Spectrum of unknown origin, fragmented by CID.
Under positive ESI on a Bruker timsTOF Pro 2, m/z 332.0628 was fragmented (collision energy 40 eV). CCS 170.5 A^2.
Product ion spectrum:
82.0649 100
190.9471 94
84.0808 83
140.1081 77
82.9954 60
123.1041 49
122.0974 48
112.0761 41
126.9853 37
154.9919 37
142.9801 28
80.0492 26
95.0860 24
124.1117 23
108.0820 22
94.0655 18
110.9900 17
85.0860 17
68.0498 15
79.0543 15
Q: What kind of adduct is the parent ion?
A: [M+H]+
Q: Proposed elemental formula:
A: C13H17NO5S2
Q: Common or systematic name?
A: 4-{[4-(1-hydroxycyclopropyl)piperidin-1-yl]sulfonyl}thiophene-2-carboxylic acid
Q: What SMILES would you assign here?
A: O=C(O)c1cc(S(=O)(=O)N2CCC(C3(O)CC3)CC2)cs1
